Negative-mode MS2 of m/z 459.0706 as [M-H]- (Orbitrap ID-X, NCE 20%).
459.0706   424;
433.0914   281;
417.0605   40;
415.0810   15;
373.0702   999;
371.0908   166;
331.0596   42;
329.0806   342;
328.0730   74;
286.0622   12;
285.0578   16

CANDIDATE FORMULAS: C20H25ClO6S2 (-0.5 ppm), C18H21FN2O7S2 (+1.0 ppm), C25H16O9 (-3.4 ppm), C17H16F3N4O6P (+4.2 ppm); 213 CHNOPSFCl formulas within 5 ppm
FORMULA: C25H16O9
PRECURSOR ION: C25H15O9-
FRAGMENTS: 373.0702 C22H13O6-, 371.0908 C23H15O5-, 329.0806 C21H13O4-
RDBE: 18
SMILES: c1cc(C(=O)O)cc2c1C1(OC2=O)c2ccc(OC(C)=O)cc2Oc2cc(OC(C)=O)ccc21
NAME: 5-Carboxyfluorescein diacetate
